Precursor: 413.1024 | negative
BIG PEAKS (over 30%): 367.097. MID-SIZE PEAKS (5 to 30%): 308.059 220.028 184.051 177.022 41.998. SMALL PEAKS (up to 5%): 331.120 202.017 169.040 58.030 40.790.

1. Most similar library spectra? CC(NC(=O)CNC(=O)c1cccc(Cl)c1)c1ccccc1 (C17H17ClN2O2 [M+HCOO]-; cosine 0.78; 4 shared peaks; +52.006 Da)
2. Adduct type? [M+HCOO]-
3. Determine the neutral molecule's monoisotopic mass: 368.1040
4. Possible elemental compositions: C19H17ClN4O2 (+0.5 ppm), C11H18ClF5N4O2 (+1.0 ppm), C8H20Cl2F2N8O2 (-3.4 ppm); 73 CHNOPSFCl formulas within 5 ppm
5. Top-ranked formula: C19H17ClN4O2
6. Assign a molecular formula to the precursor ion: C20H18ClN4O4-
7. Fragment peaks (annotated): 367.097 C19H16ClN4O2-, 220.028 C10H7ClN3O-, 184.051 C10H6N3O-, 177.022 C9H6ClN2-, 41.998 CNO-
8. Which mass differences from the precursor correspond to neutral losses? CH2O2 (formic acid from the adduct) to 367.097
9. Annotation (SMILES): NC(=O)CC(NC(=O)c1cn[nH]c1-c1ccccc1Cl)c1ccccc1
10. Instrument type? Orbitrap ID-X, MSn scans merged into one pseudo-MS2
11. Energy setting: stepped or merged NCE 15/20/40/60
